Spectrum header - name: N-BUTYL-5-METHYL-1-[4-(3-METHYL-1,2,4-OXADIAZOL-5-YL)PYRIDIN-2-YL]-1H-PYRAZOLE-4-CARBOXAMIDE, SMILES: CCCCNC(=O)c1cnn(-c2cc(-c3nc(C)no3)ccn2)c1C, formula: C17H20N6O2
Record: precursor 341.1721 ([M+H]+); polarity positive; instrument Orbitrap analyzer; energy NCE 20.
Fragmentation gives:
[242.104]=3 (C12H12N5O+)
[268.083]=13 (C13H10N5O2+)
[285.135]=5
[341.172]=100 (C17H21N6O2+)
